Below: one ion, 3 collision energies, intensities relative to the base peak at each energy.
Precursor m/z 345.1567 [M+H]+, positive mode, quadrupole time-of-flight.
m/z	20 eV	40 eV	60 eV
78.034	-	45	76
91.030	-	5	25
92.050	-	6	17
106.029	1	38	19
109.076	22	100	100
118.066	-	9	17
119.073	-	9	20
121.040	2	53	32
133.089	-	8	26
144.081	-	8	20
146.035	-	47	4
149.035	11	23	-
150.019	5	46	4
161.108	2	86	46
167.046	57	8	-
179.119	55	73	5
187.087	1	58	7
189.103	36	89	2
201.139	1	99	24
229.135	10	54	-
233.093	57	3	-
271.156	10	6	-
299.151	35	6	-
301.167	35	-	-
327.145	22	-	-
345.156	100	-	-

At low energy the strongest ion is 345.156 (C17H21N4O4+), but at high energy 109.076 (C6H9N2+) outgrows it.
1. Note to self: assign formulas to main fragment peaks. 327.145 C17H19N4O3+; 301.167 C16H21N4O2+; 299.151 C16H19N4O2+; 271.156 C15H19N4O+; 233.093 C12H13N2O3+; 189.103 C11H13N2O+; 187.087 C11H11N2O+; 179.119 C10H15N2O+
2. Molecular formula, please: C17H20N4O4
3. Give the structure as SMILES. CC(C)c1nc(C2(NC(=O)c3cc(C(=O)O)ccn3)CCCC2)no1
